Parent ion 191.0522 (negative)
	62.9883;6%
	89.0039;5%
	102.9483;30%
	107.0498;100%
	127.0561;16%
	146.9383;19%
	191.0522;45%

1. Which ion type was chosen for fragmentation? [M-H]-
2. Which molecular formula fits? C8H10F2O3
3. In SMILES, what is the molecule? CC1(C(=O)O)CCOC12CC2(F)F
4. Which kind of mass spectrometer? Orbitrap ID-X
5. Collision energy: NCE 15
